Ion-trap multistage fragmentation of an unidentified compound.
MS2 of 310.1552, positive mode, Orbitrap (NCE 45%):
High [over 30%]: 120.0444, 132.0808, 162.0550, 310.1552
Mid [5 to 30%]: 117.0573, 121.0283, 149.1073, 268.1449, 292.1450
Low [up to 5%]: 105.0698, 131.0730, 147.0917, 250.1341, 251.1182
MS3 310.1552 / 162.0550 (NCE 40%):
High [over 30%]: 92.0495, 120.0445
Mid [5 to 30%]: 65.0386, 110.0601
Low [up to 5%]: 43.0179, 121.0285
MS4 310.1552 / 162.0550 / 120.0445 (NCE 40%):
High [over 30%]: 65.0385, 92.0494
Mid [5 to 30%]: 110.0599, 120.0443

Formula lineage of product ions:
C18H20N3O2+, minus C9H12N2 gives C9H8NO2+, minus C2H2O gives C7H6NO+
ADDUCT	[M+H]+
FORMULA	C18H19N3O2
SMILES	CC(=O)Nc1ccc(C(=O)NCc2ccc(C3CC3)nc2)cc1
